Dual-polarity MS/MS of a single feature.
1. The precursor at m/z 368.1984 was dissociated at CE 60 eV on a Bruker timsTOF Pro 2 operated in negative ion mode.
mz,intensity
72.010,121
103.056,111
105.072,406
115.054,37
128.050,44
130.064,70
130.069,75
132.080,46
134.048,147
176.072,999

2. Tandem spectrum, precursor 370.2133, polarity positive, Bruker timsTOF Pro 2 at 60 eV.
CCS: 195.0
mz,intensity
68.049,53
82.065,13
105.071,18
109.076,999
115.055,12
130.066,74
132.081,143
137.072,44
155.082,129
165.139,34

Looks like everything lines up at 369.2057 from 368.1984 as [M-H]-; 369.2060 from 370.2133 as [M+H]+ neutral.
1. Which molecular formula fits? C21H27N3O3
2. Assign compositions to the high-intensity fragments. from the [M-H]- precursor, 176.072 C10H10NO2-; 134.048 C7H6N2O-; 105.072 C8H9-; 103.056 C8H7-; 72.010 C2H2NO2-
3. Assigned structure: Cc1nn(CC(C)C)c(C)c1CC(=O)N1Cc2ccccc2CC1C(=O)O
